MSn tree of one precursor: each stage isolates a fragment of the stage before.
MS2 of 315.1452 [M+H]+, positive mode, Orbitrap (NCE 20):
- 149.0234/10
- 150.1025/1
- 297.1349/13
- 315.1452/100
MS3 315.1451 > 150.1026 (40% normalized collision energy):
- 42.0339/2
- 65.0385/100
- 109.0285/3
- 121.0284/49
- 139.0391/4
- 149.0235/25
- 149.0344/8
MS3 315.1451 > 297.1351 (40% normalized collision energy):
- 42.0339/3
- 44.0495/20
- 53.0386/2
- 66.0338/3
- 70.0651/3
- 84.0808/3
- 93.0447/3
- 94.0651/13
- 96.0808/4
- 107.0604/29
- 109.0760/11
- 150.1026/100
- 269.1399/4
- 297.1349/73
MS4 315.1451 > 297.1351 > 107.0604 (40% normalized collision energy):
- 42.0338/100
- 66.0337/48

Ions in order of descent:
C16H19N4O3+ -(C8H7NO3)-> C8H12N3+
C16H19N4O3+ -(H2O)-> C16H17N4O2+ -(C10H10N2O2)-> C6H7N2+
formula	C16H18N4O3
smiles	Cc1cc(N(C)C)nc(CNC(=O)c2ccc3c(c2)OCO3)n1
